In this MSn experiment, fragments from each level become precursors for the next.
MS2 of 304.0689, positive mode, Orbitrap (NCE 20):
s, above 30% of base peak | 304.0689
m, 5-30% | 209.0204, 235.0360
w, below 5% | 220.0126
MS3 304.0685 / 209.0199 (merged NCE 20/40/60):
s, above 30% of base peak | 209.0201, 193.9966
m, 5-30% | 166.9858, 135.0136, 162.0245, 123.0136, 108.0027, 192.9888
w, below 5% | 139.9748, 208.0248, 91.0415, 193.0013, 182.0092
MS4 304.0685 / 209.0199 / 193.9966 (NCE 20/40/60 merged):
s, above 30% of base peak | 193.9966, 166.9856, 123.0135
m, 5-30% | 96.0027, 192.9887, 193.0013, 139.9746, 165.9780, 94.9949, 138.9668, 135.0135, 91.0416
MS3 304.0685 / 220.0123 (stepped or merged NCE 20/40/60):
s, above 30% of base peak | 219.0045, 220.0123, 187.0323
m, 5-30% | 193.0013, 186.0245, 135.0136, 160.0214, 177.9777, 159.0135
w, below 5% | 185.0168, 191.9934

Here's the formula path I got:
C13H14N5S2+, minus C4H5N3 gives C9H9N2S2+, minus CH3 gives C8H6N2S2+
C13H14N5S2+, minus C3H6N3 gives C10H8N2S2+
Ionization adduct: [M+H]+. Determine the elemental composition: C13H13N5S2. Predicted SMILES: CSc1cccc2sc(N3CC(n4nccn4)C3)nc12.
